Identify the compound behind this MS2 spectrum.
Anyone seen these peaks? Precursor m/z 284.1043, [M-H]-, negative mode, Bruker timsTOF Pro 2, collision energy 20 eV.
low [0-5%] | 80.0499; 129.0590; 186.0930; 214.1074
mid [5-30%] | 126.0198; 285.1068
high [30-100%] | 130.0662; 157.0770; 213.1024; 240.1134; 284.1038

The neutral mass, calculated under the [M-H]- assumption, is 284.1043 + 1.0073 = 285.1116 Da.
The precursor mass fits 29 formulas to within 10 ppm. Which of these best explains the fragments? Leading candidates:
C7H17ClFN7O2 -0.2 ppm, 97%
C15H15N3O3 +0.8 ppm, 97%
C8H21ClN5O2P -2.0 ppm, 98%
C12H16FN3O4 -3.2 ppm, 97%
C13H20NO4P -5.0 ppm, 98%
Parsimony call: C15H15N3O3 (+0.8 ppm, RDBE 10) beats C13H20NO4P, which covers the fragments equally but needs more heteroatom kinds.
Subformula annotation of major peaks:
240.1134 C14H14N3O-, loss of carbon dioxide (CO2)
157.0770 C10H9N2-, loss of C5H5NO3
126.0198 C5H4NO3-, loss of C10H10N2
For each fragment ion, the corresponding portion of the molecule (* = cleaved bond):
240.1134 *C1(NC(=O)c2cnn(-c3ccccc3C)c2)CC1
157.0770 *c1cnn(-c2ccccc2C)c1
126.0198 *C(=O)NC1(C(=O)O)CC1
Record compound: 1-[1-(2-methylphenyl)-1H-pyrazole-4-amido]cyclopropane-1-carboxylic acid [C15H15N3O3] Cc1ccccc1-n1cc(C(=O)NC2(C(=O)O)CC2)cn1
